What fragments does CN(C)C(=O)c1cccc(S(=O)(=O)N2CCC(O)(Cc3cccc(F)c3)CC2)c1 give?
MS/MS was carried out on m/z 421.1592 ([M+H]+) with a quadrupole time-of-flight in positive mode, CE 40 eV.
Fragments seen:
peak_mz	rel. int.
82.0650	0.046
91.0543	0.020
105.0336	0.020
109.0448	0.093
120.0812	0.042
147.0607	0.200
148.0763	1.000
161.0775	0.022
168.9946	0.021
175.0919	0.133
176.0885	0.144
190.1034	0.073
212.0378	0.393
229.0651	0.020
241.0645	0.667
